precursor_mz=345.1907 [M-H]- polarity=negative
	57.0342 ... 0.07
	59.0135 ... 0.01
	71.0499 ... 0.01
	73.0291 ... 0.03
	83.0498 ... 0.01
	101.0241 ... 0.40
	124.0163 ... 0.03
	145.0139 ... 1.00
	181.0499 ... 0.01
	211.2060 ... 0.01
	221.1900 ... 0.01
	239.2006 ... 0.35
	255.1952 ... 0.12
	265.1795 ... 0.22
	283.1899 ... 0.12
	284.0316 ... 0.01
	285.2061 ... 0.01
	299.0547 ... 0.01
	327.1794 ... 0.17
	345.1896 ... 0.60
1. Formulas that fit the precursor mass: C18H31FO3S (+0.5 ppm), C17H30O7 (-3.4 ppm), C12H27N8O2P (-4.3 ppm); 18 CHNOPSFCl formulas within 5 ppm
2. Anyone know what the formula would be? C17H30O7
3. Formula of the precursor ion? C17H29O7-
4. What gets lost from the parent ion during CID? H2O (water) to 327.1794
5. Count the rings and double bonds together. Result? 3
6. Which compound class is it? Organic acids and derivatives > Carboxylic acids and derivatives > Tricarboxylic acids and derivatives
7. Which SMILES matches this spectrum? CCCCCCCCCCC(C(=O)O)C(O)(CCC(=O)O)C(=O)O
8. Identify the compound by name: (3S,4S)-3-hydroxytetradecane-1,3,4-tricarboxylic acid
9. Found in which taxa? Artemisia granatensis
10. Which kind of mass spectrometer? Orbitrap ID-X
11. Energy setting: NCE 20/30/60 merged
